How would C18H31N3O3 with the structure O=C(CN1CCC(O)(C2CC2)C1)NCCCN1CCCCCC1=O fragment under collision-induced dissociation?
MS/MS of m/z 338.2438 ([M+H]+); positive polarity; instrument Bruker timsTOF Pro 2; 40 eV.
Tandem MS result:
91.0545 2 C7H7+
93.0701 5 C7H9+
95.0859 2 C7H11+
122.0968 100 C8H12N+
140.1075 3 C8H14NO+
150.0918 26 C9H12NO+
154.1230 6 C9H16NO+
320.2337 4 C18H30N3O2+
